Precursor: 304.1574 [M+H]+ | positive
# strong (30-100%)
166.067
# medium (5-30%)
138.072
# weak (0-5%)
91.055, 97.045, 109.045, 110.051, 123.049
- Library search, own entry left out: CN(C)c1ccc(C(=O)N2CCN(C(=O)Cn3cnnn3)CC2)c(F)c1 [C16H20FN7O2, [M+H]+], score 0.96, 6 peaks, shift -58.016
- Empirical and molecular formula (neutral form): C15H18FN5O
- Report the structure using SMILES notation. Cc1nnc(NC(=O)c2ccc(N(C)C)cc2F)n1C1CC1
- Instrument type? Bruker timsTOF Pro 2
- Collision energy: 40 eV
- CCS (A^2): 168.2
